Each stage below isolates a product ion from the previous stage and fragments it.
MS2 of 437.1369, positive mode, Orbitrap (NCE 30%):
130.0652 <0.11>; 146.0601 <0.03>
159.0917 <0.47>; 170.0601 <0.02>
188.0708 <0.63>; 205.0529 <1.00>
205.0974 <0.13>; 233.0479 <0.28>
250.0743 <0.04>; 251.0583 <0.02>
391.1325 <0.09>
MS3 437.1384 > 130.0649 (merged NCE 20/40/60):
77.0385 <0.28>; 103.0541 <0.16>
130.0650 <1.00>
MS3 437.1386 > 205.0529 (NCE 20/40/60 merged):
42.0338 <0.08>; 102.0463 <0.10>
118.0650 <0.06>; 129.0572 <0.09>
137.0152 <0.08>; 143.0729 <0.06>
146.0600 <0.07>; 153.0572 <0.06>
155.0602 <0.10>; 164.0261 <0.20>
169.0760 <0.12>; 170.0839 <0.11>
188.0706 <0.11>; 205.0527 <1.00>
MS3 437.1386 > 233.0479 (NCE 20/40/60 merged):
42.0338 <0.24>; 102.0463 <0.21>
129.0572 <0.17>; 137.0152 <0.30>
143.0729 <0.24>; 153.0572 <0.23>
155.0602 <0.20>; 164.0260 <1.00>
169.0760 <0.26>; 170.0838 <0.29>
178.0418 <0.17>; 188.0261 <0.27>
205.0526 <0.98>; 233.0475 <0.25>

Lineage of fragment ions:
C23H22ClN4O3+ -(C14H14ClN3O3)-> C9H8N+
C23H22ClN4O3+ -(C12H12N2O3)-> C11H10ClN2+
C23H22ClN4O3+ -(C11H12N2O2)-> C12H10ClN2O+
What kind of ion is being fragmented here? [M+H]+. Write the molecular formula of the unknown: C23H21ClN4O3. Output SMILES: Cc1[nH]nc(-c2ccc(Cl)cc2)c1CC(=O)NC(Cc1c[nH]c2ccccc12)C(=O)O.
